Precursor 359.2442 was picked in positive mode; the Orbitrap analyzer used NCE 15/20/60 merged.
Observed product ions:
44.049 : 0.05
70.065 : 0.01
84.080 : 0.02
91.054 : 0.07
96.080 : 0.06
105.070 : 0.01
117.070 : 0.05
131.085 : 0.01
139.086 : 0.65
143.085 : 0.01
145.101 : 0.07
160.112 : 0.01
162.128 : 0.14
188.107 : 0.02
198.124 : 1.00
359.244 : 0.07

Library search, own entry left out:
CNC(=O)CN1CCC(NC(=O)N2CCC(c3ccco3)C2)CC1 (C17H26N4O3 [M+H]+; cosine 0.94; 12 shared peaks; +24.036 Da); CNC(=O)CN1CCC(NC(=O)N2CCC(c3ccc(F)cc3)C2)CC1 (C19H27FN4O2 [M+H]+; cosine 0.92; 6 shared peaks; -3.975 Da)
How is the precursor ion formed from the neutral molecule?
[M+H]+
Chemical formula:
C20H30N4O2
Annotate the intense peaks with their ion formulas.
198.124 C9H16N3O2+; 162.128 C11H16N+; 139.086 C7H11N2O+
Key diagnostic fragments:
91.054 = benzyl/tropylium; 84.080 = tetrahydropyridinium (piperidine type)
Proposed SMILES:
CNC(=O)CN1CCC(NC(=O)N2CCC(c3ccccc3)CC2)CC1
